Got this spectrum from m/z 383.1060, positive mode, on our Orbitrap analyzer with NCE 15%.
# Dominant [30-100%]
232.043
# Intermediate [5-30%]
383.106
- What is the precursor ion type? [M+H]+
- Candidate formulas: C20H18N2O4S (0.0 ppm), C23H14F4O (+1.7 ppm), C13H18N8O2S2 (-1.8 ppm), C17H16F2N2O6 (+2.8 ppm); 86 CHNOPSFCl formulas within 5 ppm
- Based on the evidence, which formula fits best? C20H18N2O4S
- MS2 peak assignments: 232.043 C12H10NO2S+
- Structural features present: amide, methoxy, thioether, benzene ring, pyridine
- Proposed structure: COc1cccc2c(SCC(=O)Nc3ccc4c(c3)OCCO4)nccc12
